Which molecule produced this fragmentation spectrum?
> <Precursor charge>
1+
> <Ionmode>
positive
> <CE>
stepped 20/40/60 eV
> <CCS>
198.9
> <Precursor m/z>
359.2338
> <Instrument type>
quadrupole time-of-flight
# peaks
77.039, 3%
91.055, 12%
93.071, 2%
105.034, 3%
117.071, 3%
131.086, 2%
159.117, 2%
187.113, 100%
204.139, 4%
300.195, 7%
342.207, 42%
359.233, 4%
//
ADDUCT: [M+H]+
FORMULA: C21H30N2O3
SMILES: NC(=O)CC(NC(=O)c1ccc(C2CCCCC2)cc1)C1CCOCC1
NAME: 3-[(4-cyclohexylphenyl)formamido]-3-(oxan-4-yl)propanamide
